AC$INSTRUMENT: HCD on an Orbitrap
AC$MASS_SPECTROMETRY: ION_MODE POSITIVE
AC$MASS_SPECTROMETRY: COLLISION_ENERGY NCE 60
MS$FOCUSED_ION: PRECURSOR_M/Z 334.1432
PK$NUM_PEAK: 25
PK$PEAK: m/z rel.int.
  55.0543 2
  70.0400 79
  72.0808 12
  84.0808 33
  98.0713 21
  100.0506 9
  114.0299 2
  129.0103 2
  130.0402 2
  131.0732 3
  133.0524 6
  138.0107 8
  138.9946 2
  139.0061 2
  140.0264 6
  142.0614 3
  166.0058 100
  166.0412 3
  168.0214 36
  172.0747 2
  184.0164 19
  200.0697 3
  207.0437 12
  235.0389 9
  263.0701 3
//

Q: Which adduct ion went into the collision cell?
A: [M+H]+
Q: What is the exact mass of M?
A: 333.1356
Q: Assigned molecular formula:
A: C16H20ClN5O
Q: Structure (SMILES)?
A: CCn1ncnc1CNc1ccc(Cl)cc1C(=O)N1CCCC1
